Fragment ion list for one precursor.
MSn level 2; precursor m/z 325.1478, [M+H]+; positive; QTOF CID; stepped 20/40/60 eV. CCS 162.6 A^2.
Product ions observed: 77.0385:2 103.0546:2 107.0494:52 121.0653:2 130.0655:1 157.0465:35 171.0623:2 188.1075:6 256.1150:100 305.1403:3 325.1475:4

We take [M+H]+, so the intact neutral weighs 325.1478 - 1.0073 = 324.1405 Da.
42 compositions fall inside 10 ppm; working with C15H18F2N4O2 (+2.3 ppm; RDBE 8).
Fragment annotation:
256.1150 C13H16F2NO2+, loss of C2H3N3
188.1075 C12H14NO+, loss of C3H5F2N3O
157.0465 C8H7F2O+, loss of C7H12N4O
107.0494 C7H7O+, loss of C8H12F2N4O; hydroxybenzyl
Candidate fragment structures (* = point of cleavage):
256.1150 *CC(C)NC(=O)CCc1ccc(OC(F)F)cc1
188.1075 *CC(C)NC(=O)CCc1ccc(*)cc1
157.0465 *Cc1ccc(OC(F)F)cc1
107.0494 *Cc1ccc(O*)cc1
Identified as CC(Cn1cncn1)NC(=O)CCc1ccc(OC(F)F)cc1 (molecular formula C15H18F2N4O2).
